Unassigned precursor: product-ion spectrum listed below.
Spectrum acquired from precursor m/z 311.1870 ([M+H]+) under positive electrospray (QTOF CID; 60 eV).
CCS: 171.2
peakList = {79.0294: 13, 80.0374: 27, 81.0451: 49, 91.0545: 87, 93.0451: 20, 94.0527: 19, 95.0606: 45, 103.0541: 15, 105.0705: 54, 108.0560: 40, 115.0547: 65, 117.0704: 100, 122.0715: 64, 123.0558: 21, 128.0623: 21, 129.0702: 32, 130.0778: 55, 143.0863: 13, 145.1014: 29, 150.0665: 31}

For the [M+H]+ case the neutral comes to 311.1870 - 1.0073 = 310.1797 Da.
Elemental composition C18H22N4O (+1.2 ppm, RDBE 10), picked from 23 formulas within 10 ppm.
Formulas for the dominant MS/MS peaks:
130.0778 C10H10+, loss of C8H13N4O
122.0715 C6H8N3+, loss of C12H15NO
117.0704 C9H9+, loss of C9H14N4O
115.0547 C9H7+, loss of C9H16N4O
108.0560 C5H6N3+, loss of C13H17NO
105.0705 C8H9+, loss of C10H14N4O
95.0606 C5H7N2+, loss of C13H16N2O
91.0545 C7H7+, loss of C11H16N4O; benzyl/tropylium
81.0451 C4H5N2+, loss of C14H18N2O
Candidate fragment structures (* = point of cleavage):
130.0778 *CCCCc1ccccc1*
122.0715 *CN(C)c1cnccn1
117.0704 *CCCc1ccccc1*
115.0547 *CCCc1ccccc1*
Compound: C1CCCC(NC(=O)CN(C)c2cnccn2)c2ccccc21; Formula: C18H22N4O
